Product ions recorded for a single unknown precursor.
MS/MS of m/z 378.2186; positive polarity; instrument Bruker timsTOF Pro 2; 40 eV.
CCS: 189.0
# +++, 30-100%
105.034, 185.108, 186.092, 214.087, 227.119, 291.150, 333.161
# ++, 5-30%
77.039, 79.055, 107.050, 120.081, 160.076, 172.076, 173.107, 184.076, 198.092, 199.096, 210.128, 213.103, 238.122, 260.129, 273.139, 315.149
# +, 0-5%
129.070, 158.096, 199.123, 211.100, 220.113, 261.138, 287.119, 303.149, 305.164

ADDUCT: [M+H]+
NEUTRAL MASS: 377.2103
NEUTRAL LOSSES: C2H7N (dimethylamine or ethylamine) to 333.161
FORMULA: C23H27N3O2
GROUPS: amide; tertiary amine; benzene ring
SMILES: Cc1cc(CN(C)C)cc(NC(=O)CCCc2ncc(-c3ccccc3)o2)c1
